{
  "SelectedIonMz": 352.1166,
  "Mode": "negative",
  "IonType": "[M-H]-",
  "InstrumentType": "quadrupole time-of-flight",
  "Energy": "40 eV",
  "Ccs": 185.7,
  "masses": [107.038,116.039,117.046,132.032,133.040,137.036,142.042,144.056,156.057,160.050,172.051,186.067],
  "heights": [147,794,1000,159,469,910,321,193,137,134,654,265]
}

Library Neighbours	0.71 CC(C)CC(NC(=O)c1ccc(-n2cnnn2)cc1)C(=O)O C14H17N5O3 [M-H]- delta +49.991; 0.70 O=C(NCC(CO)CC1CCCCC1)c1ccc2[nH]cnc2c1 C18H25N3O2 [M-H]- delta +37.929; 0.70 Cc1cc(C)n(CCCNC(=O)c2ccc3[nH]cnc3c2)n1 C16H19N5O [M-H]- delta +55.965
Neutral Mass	353.1236
Formula	C16H15N7O3
Precursor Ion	C16H14N7O3-
Fragments	172.051 C9H6N3O-, 137.036 C6H5N2O2-, 133.040 C7H5N2O-, 117.046 C7H5N2-, 116.039 C7H4N2-
Rdbe	13
Smiles	O=C(NCCNc1ccccc1[N+](=O)[O-])c1cccc(-n2cnnn2)c1
